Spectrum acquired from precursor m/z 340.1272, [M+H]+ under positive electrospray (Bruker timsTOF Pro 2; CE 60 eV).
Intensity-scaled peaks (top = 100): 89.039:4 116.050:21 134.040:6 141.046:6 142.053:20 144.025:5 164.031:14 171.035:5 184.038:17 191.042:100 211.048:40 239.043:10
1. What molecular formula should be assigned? C16H16F3N3O2
2. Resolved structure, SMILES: c1(C(=O)NC2CCOCC2)ccc(-n2ccc(C(F)(F)F)n2)cc1
